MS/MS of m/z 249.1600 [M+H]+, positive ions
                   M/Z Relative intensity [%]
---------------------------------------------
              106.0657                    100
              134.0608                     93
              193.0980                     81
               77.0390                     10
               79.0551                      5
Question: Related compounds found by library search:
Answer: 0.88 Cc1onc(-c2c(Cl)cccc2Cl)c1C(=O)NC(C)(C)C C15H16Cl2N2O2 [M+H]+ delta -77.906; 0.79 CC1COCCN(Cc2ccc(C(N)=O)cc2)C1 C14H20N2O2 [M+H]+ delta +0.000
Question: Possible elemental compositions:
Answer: C14H20N2O2 (+1.0 ppm), C7H20N8S (-1.8 ppm), C11H21FN2O3 (-3.6 ppm); 7 CHNOPSFCl formulas within 10 ppm
Question: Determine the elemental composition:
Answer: C14H20N2O2
Question: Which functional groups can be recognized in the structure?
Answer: amide, secondary amine, benzene ring
Question: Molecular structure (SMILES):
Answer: C(N)(=O)c1ccc(CNC2COC(C)(C)C2)cc1
Question: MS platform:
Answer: Bruker timsTOF Pro 2
Question: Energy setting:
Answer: 20/40/60 eV combined
Question: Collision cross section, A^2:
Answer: 165.5
